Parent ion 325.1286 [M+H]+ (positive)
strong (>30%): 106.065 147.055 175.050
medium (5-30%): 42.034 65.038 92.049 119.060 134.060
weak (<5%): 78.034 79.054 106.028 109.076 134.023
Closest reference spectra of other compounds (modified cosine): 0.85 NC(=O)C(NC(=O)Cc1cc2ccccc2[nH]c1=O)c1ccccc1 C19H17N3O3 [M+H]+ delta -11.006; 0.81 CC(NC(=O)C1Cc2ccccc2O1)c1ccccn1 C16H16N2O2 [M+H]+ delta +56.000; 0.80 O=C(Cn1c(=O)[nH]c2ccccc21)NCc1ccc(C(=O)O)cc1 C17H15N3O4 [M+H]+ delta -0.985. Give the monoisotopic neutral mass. 324.1222. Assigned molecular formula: C17H16N4O3. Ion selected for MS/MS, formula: C17H17N4O3+. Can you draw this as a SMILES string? Cn1cc(C(=O)NCc2ccc(C(N)=O)cc2)c(-c2ccoc2)n1. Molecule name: N-[(4-carbamoylphenyl)methyl]-3-(furan-3-yl)-1-methyl-1H-pyrazole-4-carboxamide. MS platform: Orbitrap ID-X. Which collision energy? NCE 60%.
